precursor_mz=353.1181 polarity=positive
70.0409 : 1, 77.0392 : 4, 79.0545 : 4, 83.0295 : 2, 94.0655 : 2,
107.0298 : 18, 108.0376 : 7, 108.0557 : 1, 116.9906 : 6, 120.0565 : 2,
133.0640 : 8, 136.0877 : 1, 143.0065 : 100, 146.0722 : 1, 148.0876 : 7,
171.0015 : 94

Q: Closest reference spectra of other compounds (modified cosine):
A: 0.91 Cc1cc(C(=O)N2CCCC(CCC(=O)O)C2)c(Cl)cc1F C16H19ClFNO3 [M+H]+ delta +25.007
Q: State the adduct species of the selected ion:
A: [M+H]+
Q: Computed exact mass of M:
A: 352.1102
Q: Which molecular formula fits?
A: C16H18ClFN4O2
Q: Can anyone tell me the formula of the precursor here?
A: C16H19ClFN4O2+
Q: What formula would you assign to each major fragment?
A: 171.0015 C8H5ClFO+, 143.0065 C7H5ClF+, 107.0298 C7H4F+
Q: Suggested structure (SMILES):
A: Cc1cc(C(=O)NCC2CC(c3nnc[nH]3)CC2O)c(Cl)cc1F
Q: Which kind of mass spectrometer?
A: Bruker timsTOF Pro 2
Q: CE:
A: 60 eV
Q: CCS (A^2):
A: 181.9
